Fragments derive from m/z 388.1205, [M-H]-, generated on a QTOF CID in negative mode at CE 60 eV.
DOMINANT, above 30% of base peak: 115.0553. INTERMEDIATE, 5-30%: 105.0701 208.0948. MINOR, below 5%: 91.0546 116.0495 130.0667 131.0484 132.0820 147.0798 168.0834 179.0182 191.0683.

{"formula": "C18H22F3NO3S", "smiles": "C1(NC(=O)CC2CCC(C(F)(F)F)CC2)CS(=O)(=O)Cc2ccccc21"}
